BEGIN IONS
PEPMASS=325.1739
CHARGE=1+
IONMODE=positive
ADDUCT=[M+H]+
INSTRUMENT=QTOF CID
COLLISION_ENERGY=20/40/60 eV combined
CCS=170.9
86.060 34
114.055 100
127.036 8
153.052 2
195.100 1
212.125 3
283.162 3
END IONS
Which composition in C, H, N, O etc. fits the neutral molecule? C17H22F2N2O2. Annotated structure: Fc1cccc(F)c1C1(CNC(=O)CN(C)C(C)=O)CCCC1.
